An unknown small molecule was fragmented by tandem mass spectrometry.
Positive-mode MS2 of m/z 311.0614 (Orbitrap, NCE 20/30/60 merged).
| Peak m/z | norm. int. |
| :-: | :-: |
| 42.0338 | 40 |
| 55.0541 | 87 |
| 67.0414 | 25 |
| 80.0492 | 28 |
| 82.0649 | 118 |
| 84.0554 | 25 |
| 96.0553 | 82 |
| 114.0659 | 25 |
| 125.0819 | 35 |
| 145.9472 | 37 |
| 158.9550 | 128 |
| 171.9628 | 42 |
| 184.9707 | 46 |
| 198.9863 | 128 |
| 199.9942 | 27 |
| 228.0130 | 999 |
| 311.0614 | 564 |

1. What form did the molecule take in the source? [M+H]+
2. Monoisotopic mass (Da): 310.0542
3. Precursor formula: C11H16BrN6+
4. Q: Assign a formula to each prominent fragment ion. 228.0130 C8H11BrN3+; 198.9863 C7H8BrN2+; 184.9707 C6H6BrN2+; 171.9628 C5H5BrN2+; 158.9550 C4H4BrN2+; 96.0553 C4H6N3+; 82.0649 C5H8N+; 55.0541 C4H7+
5. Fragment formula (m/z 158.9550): C4H4BrN2+
6. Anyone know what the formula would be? C11H15BrN6
7. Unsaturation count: 7
8. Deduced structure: Cn1ncnc1CN1CC(Cn2cc(Br)cn2)C1
